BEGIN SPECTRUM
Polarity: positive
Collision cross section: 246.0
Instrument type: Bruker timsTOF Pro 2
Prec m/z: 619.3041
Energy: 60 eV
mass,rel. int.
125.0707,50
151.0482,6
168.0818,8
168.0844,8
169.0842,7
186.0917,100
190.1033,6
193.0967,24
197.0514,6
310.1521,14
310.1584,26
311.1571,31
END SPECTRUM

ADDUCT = [2M+H]+
FORMULA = C18H19N3O2
SMILES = c1cc(=O)n(C)cc1NC(=O)CCCc1c[nH]c2ccccc12
